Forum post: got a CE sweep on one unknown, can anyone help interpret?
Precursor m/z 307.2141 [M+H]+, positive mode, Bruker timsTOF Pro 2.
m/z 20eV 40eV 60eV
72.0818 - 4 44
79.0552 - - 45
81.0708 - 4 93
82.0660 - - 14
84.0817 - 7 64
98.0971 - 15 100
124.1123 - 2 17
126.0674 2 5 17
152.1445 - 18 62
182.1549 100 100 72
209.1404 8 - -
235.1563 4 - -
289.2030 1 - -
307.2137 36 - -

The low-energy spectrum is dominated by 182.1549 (C11H20NO+), the high-energy spectrum by 98.0971 (C6H12N+).
Question: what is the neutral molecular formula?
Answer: C16H26N4O2
Question: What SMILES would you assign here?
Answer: CC1(C)CN(Cc2nnc3n2CCOC3)CC2(CCCC2)O1
